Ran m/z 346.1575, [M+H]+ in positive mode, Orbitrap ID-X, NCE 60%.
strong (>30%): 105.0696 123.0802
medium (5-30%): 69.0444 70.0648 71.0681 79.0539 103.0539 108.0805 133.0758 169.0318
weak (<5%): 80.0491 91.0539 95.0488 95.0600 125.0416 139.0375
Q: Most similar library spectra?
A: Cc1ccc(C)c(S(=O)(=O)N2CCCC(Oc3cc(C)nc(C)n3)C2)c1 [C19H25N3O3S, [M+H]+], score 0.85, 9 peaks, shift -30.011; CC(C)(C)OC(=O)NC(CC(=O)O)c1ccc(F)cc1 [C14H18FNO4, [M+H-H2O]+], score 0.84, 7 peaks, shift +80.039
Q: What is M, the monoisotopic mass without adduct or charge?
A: 345.1511
Q: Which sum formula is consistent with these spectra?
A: C18H23N3O2S
Q: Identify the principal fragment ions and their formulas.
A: 169.0318 C8H9O2S+, 133.0758 C8H9N2+, 108.0805 C7H10N+, 105.0696 C8H9+, 103.0539 C8H7+, 79.0539 C6H7+, 70.0648 C4H8N+, 69.0444 C3H5N2+
Q: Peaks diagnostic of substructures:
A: 70.0648 = pyrrolinium (proline/pyrrolidine immonium)
Q: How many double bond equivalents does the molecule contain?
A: 9
Q: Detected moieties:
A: sulfonamide, benzene ring, piperidine, pyrrolidine, imidazole
Q: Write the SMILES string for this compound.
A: c1(S(=O)(=O)N2C3CCC2CC(n2ccnc2)C3)ccc(C)cc1C
